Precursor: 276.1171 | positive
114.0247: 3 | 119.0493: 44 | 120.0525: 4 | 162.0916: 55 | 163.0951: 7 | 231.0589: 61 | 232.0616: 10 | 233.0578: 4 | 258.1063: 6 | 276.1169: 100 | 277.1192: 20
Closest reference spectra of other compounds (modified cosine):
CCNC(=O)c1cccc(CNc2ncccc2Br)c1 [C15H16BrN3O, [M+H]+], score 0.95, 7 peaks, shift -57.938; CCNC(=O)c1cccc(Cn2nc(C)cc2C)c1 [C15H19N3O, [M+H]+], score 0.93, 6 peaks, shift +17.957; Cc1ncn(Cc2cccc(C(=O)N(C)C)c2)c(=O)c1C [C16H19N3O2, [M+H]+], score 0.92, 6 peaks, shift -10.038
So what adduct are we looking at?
[M+H]+
Possible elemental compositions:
C10H20ClF2NO3 (-0.6 ppm), C14H17N3OS (+2.1 ppm), C8H20Cl2FN5 (+6.7 ppm), C7H14FN9S (+7.8 ppm), C15H18NO2P (+8.4 ppm); 25 CHNOPSFCl formulas within 10 ppm
State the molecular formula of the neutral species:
C14H17N3OS
What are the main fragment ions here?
258.1063 C14H16N3S+, 231.0589 C12H11N2OS+, 162.0916 C10H12NO+, 119.0493 C8H7O+, 114.0247 C4H6N2S+
Write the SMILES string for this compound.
CCNC(=O)c1cccc(CSc2nccn2C)c1
Which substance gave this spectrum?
N-ethyl-3-{[(1-methyl-1H-imidazol-2-yl)sulfanyl]methyl}benzamide
MS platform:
Bruker timsTOF Pro 2
Energy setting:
20 eV
Collision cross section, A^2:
158.9
